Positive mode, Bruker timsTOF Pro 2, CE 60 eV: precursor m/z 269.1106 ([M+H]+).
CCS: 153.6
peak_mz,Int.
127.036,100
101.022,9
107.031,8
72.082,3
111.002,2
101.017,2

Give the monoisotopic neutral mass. 268.1023. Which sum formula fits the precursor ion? C13H15F2N2O2+. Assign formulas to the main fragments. 127.036 C7H5F2+; 101.022 C5H3F2+; 72.082 C4H10N+. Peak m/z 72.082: C4H10N+. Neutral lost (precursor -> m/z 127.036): C6H10N2O2. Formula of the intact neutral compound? C13H14F2N2O2. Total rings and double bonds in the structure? 7. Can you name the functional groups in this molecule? urea, benzene ring, aryl fluoride. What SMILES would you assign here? C=CCN(C)C(=O)NC1COc2cc(F)cc(F)c21. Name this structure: 1-(4,6-difluoro-2,3-dihydro-1-benzofuran-3-yl)-3-methyl-3-(prop-2-en-1-yl)urea.
